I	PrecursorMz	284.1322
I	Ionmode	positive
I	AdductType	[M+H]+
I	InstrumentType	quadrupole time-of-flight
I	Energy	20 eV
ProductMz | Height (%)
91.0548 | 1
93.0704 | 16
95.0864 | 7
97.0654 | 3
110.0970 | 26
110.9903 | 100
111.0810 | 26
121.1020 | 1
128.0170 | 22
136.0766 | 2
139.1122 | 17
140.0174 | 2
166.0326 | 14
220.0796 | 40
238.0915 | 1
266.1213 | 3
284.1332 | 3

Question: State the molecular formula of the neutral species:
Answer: C14H21NO3S
Question: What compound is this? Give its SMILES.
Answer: CCOC1CC(O)(CNC(=O)c2cccs2)C1(C)C
Question: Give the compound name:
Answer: N-[(3-ethoxy-1-hydroxy-2,2-dimethylcyclobutyl)methyl]thiophene-2-carboxamide
